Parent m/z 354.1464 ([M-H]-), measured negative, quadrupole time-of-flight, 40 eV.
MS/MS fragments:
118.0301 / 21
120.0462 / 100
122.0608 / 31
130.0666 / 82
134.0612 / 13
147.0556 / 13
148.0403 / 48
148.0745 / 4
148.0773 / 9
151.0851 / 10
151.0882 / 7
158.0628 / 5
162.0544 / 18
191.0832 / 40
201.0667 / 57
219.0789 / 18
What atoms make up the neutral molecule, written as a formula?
C19H21N3O4
Structure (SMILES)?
Cc1cc(C)c(CNC(=O)CN2C(=O)C(C)Oc3ccccc32)c(=O)[nH]1
